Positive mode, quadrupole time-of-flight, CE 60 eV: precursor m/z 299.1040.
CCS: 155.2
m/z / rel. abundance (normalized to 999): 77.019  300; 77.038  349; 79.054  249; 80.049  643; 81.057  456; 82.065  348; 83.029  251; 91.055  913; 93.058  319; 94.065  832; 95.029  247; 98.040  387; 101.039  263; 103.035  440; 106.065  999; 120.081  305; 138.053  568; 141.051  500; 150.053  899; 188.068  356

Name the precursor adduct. [M+H]+. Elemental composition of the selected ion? C11H18F3N2O2S+. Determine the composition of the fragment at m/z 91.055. C7H7+. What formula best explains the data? C11H17F3N2O2S. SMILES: C#CCCN1CC(C(F)(F)F)C(S(=O)(=O)N(C)C)C1.
